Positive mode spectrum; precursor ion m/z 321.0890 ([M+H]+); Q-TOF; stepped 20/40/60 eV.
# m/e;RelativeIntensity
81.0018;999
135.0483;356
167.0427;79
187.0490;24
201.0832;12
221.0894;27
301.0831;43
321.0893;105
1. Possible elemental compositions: C12H18Cl2N4O2 (+3.3 ppm), C13H15F3N2O2S (+3.4 ppm), C10H11F3N6O3 (-8.6 ppm), C13H21O5PS (-9.4 ppm); 80 CHNOPSFCl formulas within 10 ppm
2. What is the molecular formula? C13H15F3N2O2S
3. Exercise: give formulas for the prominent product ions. 301.0831 C13H15F2N2O2S+, 135.0483 C5H11O2S+, 81.0018 CH5O2S+
4. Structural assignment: CC(CCS(C)(=O)=O)Nc1ccc(C(F)(F)F)c(C#N)c1
